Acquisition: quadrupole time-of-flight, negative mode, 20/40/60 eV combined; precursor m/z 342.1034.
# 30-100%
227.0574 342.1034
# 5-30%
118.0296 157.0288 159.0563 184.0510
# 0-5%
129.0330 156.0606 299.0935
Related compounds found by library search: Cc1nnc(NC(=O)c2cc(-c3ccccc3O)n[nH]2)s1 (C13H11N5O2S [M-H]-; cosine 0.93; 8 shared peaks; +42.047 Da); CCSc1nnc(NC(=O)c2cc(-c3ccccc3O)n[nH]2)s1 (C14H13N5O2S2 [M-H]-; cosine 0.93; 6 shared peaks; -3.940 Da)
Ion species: [M-H]-
What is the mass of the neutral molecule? 343.1103
Formulas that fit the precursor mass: C24H13N3 (-0.8 ppm), C16H17N5O2S (+1.1 ppm), C8H18F5N5O2S (+1.6 ppm); 69 CHNOPSFCl formulas within 10 ppm
Give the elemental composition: C16H17N5O2S
Give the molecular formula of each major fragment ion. 184.0510 C10H6N3O-; 159.0563 C9H7N2O-
What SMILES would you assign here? CC(C)Cc1nnc(NC(=O)c2cc(-c3ccccc3O)n[nH]2)s1
